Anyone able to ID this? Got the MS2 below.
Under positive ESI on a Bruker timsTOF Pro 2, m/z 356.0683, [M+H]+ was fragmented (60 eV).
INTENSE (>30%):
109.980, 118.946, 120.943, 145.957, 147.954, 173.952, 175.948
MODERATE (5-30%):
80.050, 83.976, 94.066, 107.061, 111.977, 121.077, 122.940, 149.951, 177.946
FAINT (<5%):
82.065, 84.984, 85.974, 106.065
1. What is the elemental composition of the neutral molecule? C14H15Cl2N5O2
2. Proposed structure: COC1CN(C(=O)c2c(Cl)cncc2Cl)CC1c1cn(C)nn1
